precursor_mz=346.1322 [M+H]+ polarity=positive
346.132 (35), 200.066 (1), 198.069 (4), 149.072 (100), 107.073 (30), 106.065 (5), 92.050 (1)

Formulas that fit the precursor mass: C11H19F4N5OS (+0.8 ppm), C18H20ClN3O2 (+1.5 ppm), C16H16FN5O3 (+3.5 ppm); 64 CHNOPSFCl formulas within 10 ppm. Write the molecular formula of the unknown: C18H20ClN3O2. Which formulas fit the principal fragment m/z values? 198.069 C10H13ClNO+, 149.072 C8H9N2O+, 107.073 C7H9N+, 106.065 C7H8N+. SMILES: c1(CNC(=O)N2CCOC(c3ccccc3Cl)C2)ccc(C)nc1. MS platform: Bruker timsTOF Pro 2. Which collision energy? 20/40/60 eV combined. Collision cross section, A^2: 186.6.
